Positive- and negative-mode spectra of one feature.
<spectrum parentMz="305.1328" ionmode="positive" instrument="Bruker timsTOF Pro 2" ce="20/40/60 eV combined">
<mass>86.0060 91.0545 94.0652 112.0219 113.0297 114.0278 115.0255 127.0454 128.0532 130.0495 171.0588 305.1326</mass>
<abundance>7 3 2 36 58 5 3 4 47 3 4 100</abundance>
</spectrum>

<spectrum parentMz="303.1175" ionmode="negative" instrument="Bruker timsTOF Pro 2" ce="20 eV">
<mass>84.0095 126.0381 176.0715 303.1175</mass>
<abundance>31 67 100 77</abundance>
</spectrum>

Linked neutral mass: 304.1255 from 305.1328 as [M+H]+, 304.1248 from 303.1175 as [M-H]-
Formula: C16H20N2O2S
Fragments: from the [M-H]- precursor, 176.0715 C10H10NO2-, 126.0381 C6H8NS-, 84.0095 C3H2NO2-
Smiles: c1(CC(CO)NC(=O)c2cnc(C(C)C)s2)ccccc1
